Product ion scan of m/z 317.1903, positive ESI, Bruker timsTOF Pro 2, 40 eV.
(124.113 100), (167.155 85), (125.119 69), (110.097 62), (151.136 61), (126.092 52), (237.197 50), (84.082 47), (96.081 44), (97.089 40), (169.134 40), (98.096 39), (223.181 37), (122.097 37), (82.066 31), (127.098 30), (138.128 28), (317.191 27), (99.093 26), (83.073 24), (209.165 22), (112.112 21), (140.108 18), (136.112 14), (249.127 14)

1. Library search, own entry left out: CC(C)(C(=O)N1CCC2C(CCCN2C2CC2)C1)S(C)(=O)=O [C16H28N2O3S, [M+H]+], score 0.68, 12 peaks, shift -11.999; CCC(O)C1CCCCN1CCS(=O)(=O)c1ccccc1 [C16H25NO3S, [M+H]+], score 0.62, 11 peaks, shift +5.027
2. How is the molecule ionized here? [M+H]+
3. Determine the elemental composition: C15H28N2O3S
4. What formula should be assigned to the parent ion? C15H29N2O3S+
5. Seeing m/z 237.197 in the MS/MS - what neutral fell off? CH4O2S
6. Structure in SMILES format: CC(C)(C(=O)N1CCCN(C2CCCC2)CC1)S(C)(=O)=O
